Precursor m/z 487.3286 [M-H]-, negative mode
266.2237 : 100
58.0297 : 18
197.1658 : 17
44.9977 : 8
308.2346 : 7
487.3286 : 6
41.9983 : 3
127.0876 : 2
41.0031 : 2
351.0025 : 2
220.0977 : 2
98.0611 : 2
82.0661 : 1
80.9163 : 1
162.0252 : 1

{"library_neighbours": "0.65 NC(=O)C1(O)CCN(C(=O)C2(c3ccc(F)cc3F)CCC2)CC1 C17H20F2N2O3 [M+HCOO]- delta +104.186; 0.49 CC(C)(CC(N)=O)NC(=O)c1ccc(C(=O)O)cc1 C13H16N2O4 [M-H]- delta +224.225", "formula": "C27H44N4O4", "fragments": "308.2346 C17H30N3O2-, 266.2237 C15H28N3O-, 197.1658 C11H21N2O-, 58.0297 C2H4NO-, 44.9977 CHO2-", "smiles": "CCOC(=O)c1[nH]c(C)c(CCC(=O)N2CCCC(C(=O)NCCCN3CCCCCC3)C2)c1C", "instrument": "Orbitrap ID-X, MSn scans merged into one pseudo-MS2", "collision_energy": "NCE 20/40/45/60 merged"}
